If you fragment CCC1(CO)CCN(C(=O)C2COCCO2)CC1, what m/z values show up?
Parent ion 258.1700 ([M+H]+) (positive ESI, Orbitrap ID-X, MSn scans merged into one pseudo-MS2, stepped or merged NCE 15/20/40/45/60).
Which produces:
* 55.0541 5
* 59.0489 3
* 84.0805 5
* 87.0437 21
* 126.1275 4
* 144.1381 10
* 258.1701 100
